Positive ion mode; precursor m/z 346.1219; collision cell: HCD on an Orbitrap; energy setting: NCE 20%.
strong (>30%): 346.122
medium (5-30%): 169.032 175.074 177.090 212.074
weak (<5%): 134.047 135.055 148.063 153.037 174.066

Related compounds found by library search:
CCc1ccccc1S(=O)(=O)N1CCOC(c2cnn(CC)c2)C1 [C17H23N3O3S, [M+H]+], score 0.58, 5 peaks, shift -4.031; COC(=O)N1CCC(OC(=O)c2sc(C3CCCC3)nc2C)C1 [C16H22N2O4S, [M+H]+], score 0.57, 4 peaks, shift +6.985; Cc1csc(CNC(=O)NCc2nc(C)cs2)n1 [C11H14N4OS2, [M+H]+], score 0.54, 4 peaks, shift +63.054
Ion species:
[M+H]+
Monoisotopic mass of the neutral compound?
345.1147
Formula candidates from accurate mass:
C17H19N3O3S (-0.3 ppm), C12H26Cl2N3O2P (+1.9 ppm), C17H17ClFN5 (-3.0 ppm); 37 CHNOPSFCl formulas within 5 ppm
Which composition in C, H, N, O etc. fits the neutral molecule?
C17H19N3O3S
Which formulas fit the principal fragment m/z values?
212.074 C10H14NO2S+, 177.090 C9H11N3O+, 175.074 C9H9N3O+, 174.066 C9H8N3O+, 169.032 C8H9O2S+, 148.063 C8H8N2O+, 135.055 C7H7N2O+
Please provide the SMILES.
O=S(=O)(NCCn1cc(-c2ccco2)cn1)c1ccc(C)c(C)c1
